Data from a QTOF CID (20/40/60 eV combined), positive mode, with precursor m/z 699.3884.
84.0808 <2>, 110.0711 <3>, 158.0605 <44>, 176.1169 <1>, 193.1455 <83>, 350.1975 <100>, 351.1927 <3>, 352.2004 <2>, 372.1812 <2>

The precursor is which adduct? [2M+H]+
neutral_monoisotopic_mass: 349.1903
Chemical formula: C20H23N5O
Does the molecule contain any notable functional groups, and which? amide; benzene ring; indole; piperidine
SMILES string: Cc1ccc(NC2CCN(C(=O)c3c(C)[nH]c4ccccc34)CC2)nn1
Molecule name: 6-methyl-N-[1-(2-methyl-1H-indole-3-carbonyl)piperidin-4-yl]pyridazin-3-amine
